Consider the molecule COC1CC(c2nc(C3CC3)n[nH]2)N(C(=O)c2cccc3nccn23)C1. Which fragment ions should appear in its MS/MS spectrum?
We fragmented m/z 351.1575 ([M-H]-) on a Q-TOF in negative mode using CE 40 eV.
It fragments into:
    91.0295 (11) "C5H3N2-"
    117.0408 (13)
    117.0459 (100) "C7H5N2-"
    142.0406 (36) "C8H4N3-"
    146.0713 (90) "C8H8N3-"
    158.0680 (11)
    158.0724 (31) "C9H8N3-"
    173.0828 (8) "C9H9N4-"
    190.1004 (10)
    201.0762 (29) "C10H9N4O-"
Ion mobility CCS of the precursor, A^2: 203.6
